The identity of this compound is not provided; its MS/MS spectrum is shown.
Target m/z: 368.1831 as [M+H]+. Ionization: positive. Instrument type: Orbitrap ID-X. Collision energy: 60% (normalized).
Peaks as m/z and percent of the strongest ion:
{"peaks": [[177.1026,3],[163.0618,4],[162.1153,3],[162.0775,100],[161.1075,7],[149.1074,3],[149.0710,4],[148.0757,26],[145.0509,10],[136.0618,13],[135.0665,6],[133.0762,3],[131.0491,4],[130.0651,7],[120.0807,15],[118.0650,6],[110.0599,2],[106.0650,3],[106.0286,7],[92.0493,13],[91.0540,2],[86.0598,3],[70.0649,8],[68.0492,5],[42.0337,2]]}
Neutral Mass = 367.1757
Precursor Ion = C18H22N7O2+
Fragments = 162.0775 C7H8N5+; 148.0757 C9H10NO+; 120.0807 C8H10N+
Diagnostic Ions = 136.0618 = protonated adenine
Formula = C18H21N7O2
Rdbe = 12
Groups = amide, aniline nitrogen, pyridine, imidazole, pyrimidine
Smiles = c1ncccc1C1OCCC1N(C)C(=O)C(C)n1cnc2c(N)ncnc21
